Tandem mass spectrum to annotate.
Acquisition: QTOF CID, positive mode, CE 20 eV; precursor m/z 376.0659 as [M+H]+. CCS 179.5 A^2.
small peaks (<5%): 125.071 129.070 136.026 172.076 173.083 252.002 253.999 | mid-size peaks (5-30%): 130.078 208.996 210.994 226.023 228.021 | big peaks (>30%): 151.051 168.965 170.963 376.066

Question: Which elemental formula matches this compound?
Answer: C17H18BrN3O2
Question: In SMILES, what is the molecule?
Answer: c1ccc(CC2CN(C(=O)Nc3cccnc3OC)C2)c(Br)c1
